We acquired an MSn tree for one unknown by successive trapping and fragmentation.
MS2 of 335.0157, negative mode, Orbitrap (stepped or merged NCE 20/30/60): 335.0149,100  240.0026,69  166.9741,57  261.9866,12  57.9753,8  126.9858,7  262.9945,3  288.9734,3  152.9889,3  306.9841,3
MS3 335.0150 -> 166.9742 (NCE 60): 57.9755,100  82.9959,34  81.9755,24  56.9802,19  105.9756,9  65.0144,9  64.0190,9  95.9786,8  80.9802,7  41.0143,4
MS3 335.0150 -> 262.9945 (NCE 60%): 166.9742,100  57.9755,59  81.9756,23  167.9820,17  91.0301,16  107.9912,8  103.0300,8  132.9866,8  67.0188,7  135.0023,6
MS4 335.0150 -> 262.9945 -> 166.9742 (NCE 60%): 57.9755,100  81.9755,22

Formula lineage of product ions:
C14H11N2O4S2- -(C8H8O4)-> C6H3N2S2-
C14H11N2O4S2- -(C3H4O2)-> C11H7N2O2S2- -(C5H4O2)-> C6H3N2S2-
adduct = [M-H]-
formula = C14H12N2O4S2
smiles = CCOC(=O)c1sc(NC(=O)c2ccco2)c(SC#N)c1C
